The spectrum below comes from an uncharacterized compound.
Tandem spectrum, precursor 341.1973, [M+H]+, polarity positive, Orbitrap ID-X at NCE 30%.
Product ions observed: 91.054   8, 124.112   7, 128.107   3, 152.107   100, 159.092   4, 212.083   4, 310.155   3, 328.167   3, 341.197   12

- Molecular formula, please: C19H24N4O2
- Structure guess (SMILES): CNC(=O)c1cc2cc(NC(=O)C3CCN(C4CC4)CC3)ccc2[nH]1
